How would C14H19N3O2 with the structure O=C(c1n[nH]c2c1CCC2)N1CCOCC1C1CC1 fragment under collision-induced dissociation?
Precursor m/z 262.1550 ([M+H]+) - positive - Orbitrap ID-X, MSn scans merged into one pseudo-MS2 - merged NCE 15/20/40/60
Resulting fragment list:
178.097	100	C9H12N3O+
134.071	47	C7H8N3+
153.066	16
45.034	8	C2H5O+
106.040	8	C5H4N3+
135.055	7	C7H7N2O+
262.155	7	C14H20N3O2+
95.049	5	C6H7O+
51.023	4	C4H3+
53.039	4	C4H5+
77.039	3	C6H5+
124.051	3	C5H6N3O+
